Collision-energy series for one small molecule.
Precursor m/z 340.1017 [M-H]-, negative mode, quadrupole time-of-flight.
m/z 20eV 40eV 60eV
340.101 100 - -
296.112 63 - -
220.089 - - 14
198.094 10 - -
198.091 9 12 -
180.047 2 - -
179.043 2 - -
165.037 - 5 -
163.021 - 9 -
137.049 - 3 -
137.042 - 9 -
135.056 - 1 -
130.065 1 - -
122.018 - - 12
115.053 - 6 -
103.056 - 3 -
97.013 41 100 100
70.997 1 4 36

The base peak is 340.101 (C19H18NO3S-) when the collision energy is low and 97.013 (C5H5S-) when it is high.
formula	C19H19NO3S
smiles	C1(C(=O)O)Cc2ccccc2CN1C(=O)C1CC1c1sccc1C
